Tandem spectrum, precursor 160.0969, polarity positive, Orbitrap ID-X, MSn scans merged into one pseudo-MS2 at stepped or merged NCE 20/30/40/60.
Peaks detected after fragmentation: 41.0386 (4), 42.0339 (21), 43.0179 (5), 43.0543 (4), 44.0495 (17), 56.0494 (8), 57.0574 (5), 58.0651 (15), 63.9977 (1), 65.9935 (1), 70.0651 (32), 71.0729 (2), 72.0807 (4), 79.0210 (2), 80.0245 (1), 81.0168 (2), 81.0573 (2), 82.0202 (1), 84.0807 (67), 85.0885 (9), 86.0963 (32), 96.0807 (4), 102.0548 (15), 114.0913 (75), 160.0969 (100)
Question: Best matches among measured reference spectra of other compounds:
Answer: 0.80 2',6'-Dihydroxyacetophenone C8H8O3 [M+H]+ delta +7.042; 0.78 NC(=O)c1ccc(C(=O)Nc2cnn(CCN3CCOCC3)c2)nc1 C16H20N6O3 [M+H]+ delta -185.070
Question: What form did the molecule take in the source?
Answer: [M+H]+
Question: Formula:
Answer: C7H13NO3
Question: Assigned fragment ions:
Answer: 114.0913 C6H12NO+, 84.0807 C5H10N+, 70.0651 C4H8N+
Question: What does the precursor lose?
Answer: CH2O2 (formic acid (or H2O + CO)) to 114.0913
Question: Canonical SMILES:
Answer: CC1CN(C)CC(C(=O)O)O1
Question: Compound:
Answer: (2R,6R)-4,6-Dimethylmorpholine-2-carboxylic acid
